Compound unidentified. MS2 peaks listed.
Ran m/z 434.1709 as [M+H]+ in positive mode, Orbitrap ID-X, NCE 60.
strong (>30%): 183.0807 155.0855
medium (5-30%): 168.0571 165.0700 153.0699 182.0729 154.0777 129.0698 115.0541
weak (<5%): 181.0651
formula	C24H23N3O5
groups	tertiary amine; nitro; carbamate; benzene ring; piperazine
smiles	O=C(Oc1ccc([N+](=O)[O-])cc1)N1CCN(Cc2cccc(Oc3ccccc3)c2)CC1
